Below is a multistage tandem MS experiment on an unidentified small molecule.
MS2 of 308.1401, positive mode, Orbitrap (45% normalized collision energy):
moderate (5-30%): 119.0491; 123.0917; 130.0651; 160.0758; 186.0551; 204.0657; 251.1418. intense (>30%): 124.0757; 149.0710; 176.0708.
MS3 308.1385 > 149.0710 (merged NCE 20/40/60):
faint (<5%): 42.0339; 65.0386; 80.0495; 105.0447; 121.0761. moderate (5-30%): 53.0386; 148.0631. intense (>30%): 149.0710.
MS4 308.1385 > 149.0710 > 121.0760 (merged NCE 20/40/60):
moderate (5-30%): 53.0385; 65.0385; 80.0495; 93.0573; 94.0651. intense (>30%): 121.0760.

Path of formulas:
C18H18N3O2+ -(C10H9NO)-> C8H9N2O+ -(CO)-> C7H9N2+
{"adduct": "[M+H]+", "formula": "C18H17N3O2", "smiles": "Cc1ccc(-c2ocnc2C(=O)Nc2cc(C)nc(C)c2)cc1"}
